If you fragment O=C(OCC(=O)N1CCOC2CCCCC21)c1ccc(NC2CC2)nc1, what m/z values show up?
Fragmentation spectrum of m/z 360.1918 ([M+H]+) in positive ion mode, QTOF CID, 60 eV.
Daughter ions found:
idx | peak_mz | relative abundance (%) | Ion
---: | ---: | ---: | ---:
1 | 72.044 | 23 | C3H6NO+
2 | 77.038 | 14 | C6H5+
3 | 78.034 | 29 | C5H4N+
4 | 79.054 | 23 | C6H7+
5 | 81.070 | 24 | C6H9+
6 | 86.060 | 24 | C4H8NO+
7 | 106.065 | 44 | C7H8N+
8 | 118.053 | 66 | C7H6N2+
9 | 121.040 | 25 | C6H5N2O+
10 | 132.068 | 16 | C8H8N2+
11 | 133.076 | 81 | C8H9N2+
12 | 134.061 | 27 | C8H8NO+
13 | 135.092 | 20 | C8H11N2+
14 | 154.123 | 66 | C9H16NO+
15 | 161.071 | 100 | C9H9N2O+
16 | 179.082 | 52 | C9H11N2O2+
